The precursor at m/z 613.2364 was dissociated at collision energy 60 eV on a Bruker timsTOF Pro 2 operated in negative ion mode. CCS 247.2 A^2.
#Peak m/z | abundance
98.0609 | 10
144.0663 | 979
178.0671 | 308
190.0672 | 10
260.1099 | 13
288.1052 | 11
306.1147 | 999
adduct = [2M-H]-
formula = C16H18FNO4
smiles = O=C(C1CCc2cc(F)ccc21)N1CCC(O)(C(=O)O)CC1
